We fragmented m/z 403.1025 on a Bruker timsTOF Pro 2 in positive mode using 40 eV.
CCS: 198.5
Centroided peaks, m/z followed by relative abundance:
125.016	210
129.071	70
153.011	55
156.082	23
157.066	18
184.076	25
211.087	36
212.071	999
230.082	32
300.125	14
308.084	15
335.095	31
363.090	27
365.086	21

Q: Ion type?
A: [M+H]+
Q: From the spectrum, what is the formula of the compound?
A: C21H17ClF2N2O2
Q: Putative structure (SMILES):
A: Cc1[nH]c(=O)c(C(=O)NCC(F)(F)c2ccc(Cl)cc2)cc1-c1ccccc1
